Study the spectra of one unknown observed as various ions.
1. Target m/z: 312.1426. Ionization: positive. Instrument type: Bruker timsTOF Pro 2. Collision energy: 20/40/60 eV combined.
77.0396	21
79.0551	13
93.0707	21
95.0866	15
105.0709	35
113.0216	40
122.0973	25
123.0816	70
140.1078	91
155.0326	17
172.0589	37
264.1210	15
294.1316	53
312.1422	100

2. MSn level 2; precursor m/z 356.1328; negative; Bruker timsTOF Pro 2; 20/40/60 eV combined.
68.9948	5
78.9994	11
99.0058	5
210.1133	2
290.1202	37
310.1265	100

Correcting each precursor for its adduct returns 311.1353 from 312.1426 as [M+H]+, 311.1346 from 356.1328 as [M+HCOO]-.
{"formula": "C13H20F3NO4", "fragments": "from the [M+HCOO]- precursor, 310.1265 C13H19F3NO4-; 290.1202 C13H18F2NO4-; 99.0058 C2H2F3O-; 68.9948 CF3-", "smiles": "O=C(CCOCC(F)(F)F)NC1CC(O)C12CCOCC2", "name": "N-[(1R,3R)-3-hydroxy-7-oxaspiro[3.5]nonan-1-yl]-3-(2,2,2-trifluoroethoxy)propanamide"}
